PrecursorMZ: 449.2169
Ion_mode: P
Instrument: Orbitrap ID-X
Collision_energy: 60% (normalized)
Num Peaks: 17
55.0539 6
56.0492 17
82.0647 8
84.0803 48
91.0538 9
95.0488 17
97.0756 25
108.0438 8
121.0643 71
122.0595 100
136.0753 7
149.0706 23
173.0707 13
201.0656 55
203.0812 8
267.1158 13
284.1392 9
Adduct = [M+H]+
Formula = C25H28N4O4
Smiles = COc1ccc(-n2nc(N3CCCC(C(=O)NCc4cccc(OC)c4)C3)ccc2=O)cc1
Name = 1-[1-(4-METHOXYPHENYL)-6-OXO-1,6-DIHYDROPYRIDAZIN-3-YL]-N-[(3-METHOXYPHENYL)METHYL]PIPERIDINE-3-CARBOXAMIDE
